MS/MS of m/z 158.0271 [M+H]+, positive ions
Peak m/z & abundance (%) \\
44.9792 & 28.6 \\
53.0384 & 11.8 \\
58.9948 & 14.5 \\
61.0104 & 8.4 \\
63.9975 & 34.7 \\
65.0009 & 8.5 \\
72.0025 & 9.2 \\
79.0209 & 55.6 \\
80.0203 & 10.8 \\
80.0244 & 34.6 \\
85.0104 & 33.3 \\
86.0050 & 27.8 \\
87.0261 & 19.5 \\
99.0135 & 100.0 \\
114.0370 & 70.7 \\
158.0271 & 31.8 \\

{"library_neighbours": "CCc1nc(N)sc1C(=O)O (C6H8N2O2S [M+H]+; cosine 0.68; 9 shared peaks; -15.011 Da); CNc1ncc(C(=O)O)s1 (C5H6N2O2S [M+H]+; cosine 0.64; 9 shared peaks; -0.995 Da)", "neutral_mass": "157.0197", "candidate_formulas": "C6H7NO2S (+0.5 ppm), C4HF2N5 (-1.1 ppm)", "formula": "C6H7NO2S", "smiles": "CCc1ncsc1C(=O)O", "instrument": "Orbitrap ID-X", "collision_energy": "45% (normalized)"}
